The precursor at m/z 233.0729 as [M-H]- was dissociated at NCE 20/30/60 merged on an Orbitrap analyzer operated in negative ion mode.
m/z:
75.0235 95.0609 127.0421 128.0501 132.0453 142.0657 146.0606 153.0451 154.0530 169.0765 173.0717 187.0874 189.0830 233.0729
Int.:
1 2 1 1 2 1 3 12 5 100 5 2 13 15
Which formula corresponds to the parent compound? C12H11FN2O2
What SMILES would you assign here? Cc1cc(C)n(-c2ccc(C(=O)O)cc2F)n1
